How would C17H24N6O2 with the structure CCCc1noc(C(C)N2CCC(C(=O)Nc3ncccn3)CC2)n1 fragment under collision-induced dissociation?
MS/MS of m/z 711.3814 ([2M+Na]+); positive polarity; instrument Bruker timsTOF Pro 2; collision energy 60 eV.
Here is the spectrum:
(138.0921,12) <C8H12NO+>
(233.1407,100) <C12H17N4O+>
(255.1226,71) <C12H16N4NaO+>
Collision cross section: 260.4
